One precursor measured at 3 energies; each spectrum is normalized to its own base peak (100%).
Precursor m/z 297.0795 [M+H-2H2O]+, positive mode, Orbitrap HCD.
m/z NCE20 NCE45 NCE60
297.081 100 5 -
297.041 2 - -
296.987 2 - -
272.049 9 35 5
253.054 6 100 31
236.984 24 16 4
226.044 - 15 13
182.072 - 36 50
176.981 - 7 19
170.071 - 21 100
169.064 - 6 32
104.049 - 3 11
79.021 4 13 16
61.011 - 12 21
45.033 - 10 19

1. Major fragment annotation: 104.049 C7H6N+; 45.033 C2H5O+
2. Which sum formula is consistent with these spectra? C17H17ClN2O3
3. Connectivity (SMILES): Cc1ccc(Cl)cc1NC(=O)c1ccnc(OC2CCOC2)c1
